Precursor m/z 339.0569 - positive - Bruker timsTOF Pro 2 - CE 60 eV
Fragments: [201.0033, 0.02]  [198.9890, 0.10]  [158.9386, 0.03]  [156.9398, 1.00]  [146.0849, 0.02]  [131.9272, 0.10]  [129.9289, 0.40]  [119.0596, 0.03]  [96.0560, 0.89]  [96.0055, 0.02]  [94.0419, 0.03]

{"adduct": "[M+H]+", "formula": "C12H15BrN6O", "smiles": "CC(C)c1ncc(Br)c(C(=O)NC(C)c2nc[nH]n2)n1", "name": "5-bromo-2-(propan-2-yl)-N-[1-(1H-1,2,4-triazol-3-yl)ethyl]pyrimidine-4-carboxamide"}
